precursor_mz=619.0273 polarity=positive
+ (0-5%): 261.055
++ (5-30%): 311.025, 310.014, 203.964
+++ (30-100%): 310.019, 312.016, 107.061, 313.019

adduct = [2M+H]+
formula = C12H12BrN3O2
fragments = 310.019 C12H13BrN3O2+, 203.964 C6H7BrNO2+, 107.061 C6H7N2+
groups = amide, furan, aryl bromide
smiles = Cc1cc(Br)oc1C(=O)NCCc1ccnnc1
instrument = Bruker timsTOF Pro 2
collision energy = 40 eV
ccs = 223.8
